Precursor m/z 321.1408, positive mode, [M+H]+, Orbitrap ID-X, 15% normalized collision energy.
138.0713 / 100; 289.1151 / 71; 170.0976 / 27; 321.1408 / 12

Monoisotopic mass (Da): 320.1336
Predicted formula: C17H18F2N2O2
Major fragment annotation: 289.1151 C16H15F2N2O+, 170.0976 C9H13FNO+, 138.0713 C8H9FN+
Connectivity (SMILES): COC(CNC(=O)NCc1ccc(F)cc1)c1cccc(F)c1
